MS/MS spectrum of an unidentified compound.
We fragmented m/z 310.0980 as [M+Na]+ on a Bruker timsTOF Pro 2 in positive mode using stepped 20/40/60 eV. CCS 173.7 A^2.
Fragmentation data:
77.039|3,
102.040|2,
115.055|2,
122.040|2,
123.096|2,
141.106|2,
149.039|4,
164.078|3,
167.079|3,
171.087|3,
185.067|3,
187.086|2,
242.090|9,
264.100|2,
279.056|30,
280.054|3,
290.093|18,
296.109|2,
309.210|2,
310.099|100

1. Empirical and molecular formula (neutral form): C12H15F2N3O3
2. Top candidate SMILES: CNC(=O)NC(=O)CNc1cccc(OC(F)F)c1C
3. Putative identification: 1-(2-{[3-(difluoromethoxy)-2-methylphenyl]amino}acetyl)-3-methylurea
